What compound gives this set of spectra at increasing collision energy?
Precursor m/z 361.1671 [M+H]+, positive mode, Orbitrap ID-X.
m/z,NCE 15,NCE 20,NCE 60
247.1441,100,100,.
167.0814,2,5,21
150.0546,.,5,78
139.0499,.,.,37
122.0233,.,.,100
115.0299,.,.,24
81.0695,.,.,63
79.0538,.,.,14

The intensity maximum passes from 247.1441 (C14H19N2O2+) at low energy to 122.0233 (C6H4NO2+) at high energy.
Annotate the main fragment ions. 247.1441 C14H19N2O2+; 167.0814 C8H11N2O2+; 150.0546 C8H8NO2+; 139.0499 C6H7N2O2+; 122.0233 C6H4NO2+; 115.0299 C4H4FN2O+; 81.0695 C6H9+; 79.0538 C6H7+
Which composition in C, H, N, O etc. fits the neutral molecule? C18H21FN4O3
Tentative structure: CCOc1ccc(C(=O)NC2CCC(Oc3ncc(F)cn3)CC2)cn1
